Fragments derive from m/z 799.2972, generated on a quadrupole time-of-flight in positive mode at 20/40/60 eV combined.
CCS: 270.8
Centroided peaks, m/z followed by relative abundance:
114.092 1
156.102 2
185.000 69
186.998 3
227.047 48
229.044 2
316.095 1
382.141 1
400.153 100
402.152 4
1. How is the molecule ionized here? [2M+H]+
2. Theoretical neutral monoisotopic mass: 399.1449
3. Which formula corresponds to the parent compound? C19H26ClNO6
4. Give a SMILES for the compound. COc1cc(C(=O)N(CCC(=O)O)C2CCOCC2)cc(Cl)c1OC(C)C
